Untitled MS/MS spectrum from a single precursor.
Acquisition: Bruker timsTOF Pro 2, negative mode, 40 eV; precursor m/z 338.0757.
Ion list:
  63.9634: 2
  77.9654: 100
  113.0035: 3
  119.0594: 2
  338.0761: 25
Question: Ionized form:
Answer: [M-H]-
Question: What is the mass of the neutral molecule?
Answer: 339.0824
Question: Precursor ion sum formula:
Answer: C13H16N5O2S2-
Question: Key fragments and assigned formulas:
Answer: 77.9654 NO2S-
Question: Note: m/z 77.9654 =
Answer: NO2S-
Question: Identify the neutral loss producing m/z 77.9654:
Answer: C13H16N4S
Question: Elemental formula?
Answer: C13H17N5O2S2
Question: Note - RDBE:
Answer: 8
Question: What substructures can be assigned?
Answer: tertiary amine, sulfonamide, pyridine, piperazine, thiazole
Question: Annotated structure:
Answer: NS(=O)(=O)c1cnc(N2CCN(Cc3ccncc3)CC2)s1
